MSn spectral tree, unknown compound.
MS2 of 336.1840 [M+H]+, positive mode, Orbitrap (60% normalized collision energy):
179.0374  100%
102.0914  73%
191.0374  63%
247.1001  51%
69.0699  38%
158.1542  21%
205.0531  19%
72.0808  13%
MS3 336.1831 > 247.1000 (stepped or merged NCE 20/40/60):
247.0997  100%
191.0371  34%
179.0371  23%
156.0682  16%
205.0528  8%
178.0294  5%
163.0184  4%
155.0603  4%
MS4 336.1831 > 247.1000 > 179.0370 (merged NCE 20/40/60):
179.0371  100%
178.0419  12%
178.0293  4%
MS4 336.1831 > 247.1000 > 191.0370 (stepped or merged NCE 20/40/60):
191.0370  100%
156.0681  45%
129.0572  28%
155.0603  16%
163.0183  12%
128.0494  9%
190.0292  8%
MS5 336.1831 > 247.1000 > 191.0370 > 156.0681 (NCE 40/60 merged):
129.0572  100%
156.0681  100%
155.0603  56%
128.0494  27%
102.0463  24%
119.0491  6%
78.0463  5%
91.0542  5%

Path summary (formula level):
C18H27ClN3O+ -(C4H11NO)-> C14H16ClN2+ -(C5H8)-> C9H8ClN2+
C18H27ClN3O+ -(C4H11NO)-> C14H16ClN2+ -(C4H8)-> C10H8ClN2+ -(Cl)-> C10H8N2+
FORMULA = C18H26ClN3O
SMILES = OCCN(CC)CCCC(C)Nc1ccnc2cc(Cl)ccc12
NAME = Hydroxychloroquine
